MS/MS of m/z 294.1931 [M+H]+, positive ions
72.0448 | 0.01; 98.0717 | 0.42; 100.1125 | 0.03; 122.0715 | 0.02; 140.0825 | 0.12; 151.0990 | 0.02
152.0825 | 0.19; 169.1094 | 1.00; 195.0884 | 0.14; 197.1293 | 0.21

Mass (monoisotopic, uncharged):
293.1852
Q: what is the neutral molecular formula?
C14H23N5O2
Molecule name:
3-[(cyclohexylcarbamoyl)amino]-N-(1-methyl-1H-pyrazol-3-yl)propanamide
In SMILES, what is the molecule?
Cn1ccc(NC(=O)CCNC(=O)NC2CCCCC2)n1
MS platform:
Bruker timsTOF Pro 2
CE:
20 eV
Collision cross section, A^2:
175.1
